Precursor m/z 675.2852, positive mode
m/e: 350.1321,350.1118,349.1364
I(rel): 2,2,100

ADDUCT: [2M+Na]+
NEUTRAL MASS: 326.1467
FORMULA: C14H17F3N6
INSTRUMENT: Bruker timsTOF Pro 2
COLLISION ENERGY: 40 eV
CCS: 234.7
